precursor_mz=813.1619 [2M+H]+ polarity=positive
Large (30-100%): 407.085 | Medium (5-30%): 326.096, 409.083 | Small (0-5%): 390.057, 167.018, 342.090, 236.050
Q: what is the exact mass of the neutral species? 406.0769. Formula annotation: C17H18N4O4S2. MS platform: Bruker timsTOF Pro 2. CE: 60 eV. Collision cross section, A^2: 250.9.
